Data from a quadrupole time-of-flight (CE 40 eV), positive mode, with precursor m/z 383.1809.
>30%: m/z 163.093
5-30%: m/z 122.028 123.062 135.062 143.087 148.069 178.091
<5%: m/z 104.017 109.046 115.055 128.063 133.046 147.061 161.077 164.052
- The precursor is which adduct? [M+H]+
- Neutral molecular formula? C19H27FN2O3S
- Canonical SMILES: Cc1cc(C(NC(=O)N2CCC(C)(C)S(=O)(=O)CC2)C2CC2)ccc1F
